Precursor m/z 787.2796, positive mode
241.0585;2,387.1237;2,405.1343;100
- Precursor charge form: [2M+Na]+
- Neutral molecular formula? C20H19FN4O3
- In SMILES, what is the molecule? C(=O)(c1nn(-c2ccccc2)cc1OC)N(C)CC(=O)Nc1cccc(F)c1
- Which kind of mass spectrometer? Bruker timsTOF Pro 2
- Collision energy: stepped 20/40/60 eV
- Collision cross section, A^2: 269.0
